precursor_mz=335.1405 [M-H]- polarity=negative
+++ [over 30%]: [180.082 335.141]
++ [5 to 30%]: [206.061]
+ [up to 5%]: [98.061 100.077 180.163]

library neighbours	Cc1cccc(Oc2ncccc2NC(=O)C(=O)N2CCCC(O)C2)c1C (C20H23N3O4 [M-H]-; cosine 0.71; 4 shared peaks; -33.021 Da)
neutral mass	336.1474
candidate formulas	C20H20N2O3 (+1.1 ppm), C8H23F2N6O4P (-2.6 ppm), C7H23Cl2FN10 (+2.8 ppm), C20H20F4 (-7.0 ppm), C8H17F5N8O (+9.6 ppm); 53 CHNOPSFCl formulas within 10 ppm
formula	C20H20N2O3
fragments	206.061 C14H8NO-, 180.082 C13H10N-, 100.077 C5H10NO-
smiles	C1(CO)CCCN1C(=O)C(=O)Nc1ccc2c(c1)Cc1ccccc1-2
name	N-(9H-fluoren-2-yl)-2-[2-(hydroxymethyl)pyrrolidin-1-yl]-2-oxoacetamide
instrument	Bruker timsTOF Pro 2
collision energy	20 eV
ccs	189.4
